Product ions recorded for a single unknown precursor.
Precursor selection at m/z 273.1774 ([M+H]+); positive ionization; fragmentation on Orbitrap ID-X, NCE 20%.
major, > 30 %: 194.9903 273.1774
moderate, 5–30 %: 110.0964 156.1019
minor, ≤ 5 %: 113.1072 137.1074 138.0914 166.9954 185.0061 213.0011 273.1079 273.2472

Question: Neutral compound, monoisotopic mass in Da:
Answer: 272.1700
Question: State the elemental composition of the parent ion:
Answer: C14H23F2N2O+
Question: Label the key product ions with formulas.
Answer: 138.0914 C8H12NO+; 110.0964 C7H12N+
Question: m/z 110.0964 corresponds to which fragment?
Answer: C7H12N+
Question: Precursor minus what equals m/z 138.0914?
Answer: C6H11F2N
Question: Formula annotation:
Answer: C14H22F2N2O
Question: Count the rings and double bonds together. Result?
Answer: 4
Question: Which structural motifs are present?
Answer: amide; secondary amine; pyrrolidine
Question: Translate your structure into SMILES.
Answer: CC1(CNC(=O)C23CCCC2NCC3)CC(F)(F)C1
